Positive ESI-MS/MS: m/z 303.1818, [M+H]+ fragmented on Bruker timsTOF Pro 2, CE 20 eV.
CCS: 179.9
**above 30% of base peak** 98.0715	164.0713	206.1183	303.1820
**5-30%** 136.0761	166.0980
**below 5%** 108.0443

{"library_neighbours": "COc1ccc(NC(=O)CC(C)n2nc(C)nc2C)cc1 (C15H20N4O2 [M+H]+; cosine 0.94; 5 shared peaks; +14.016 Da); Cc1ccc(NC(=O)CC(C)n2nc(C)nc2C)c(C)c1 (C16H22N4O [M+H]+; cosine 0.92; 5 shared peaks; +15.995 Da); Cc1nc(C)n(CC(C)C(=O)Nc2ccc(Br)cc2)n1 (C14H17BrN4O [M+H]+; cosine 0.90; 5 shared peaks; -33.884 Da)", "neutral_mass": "302.1743", "formula": "C16H22N4O2", "fragments": "206.1183 C12H16NO2+, 164.0713 C9H10NO2+, 98.0715 C4H8N3+", "smiles": "CCOc1ccc(NC(=O)CC(C)n2nc(C)nc2C)cc1"}
